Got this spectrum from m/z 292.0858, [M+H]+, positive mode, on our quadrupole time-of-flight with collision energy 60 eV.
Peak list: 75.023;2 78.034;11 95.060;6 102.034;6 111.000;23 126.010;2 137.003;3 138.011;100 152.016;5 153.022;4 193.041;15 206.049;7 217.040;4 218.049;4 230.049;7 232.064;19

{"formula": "C14H14ClN3O2", "smiles": "c1cc(-c2nnc3n2CC(C(=O)OC)CC3)ccc1Cl"}
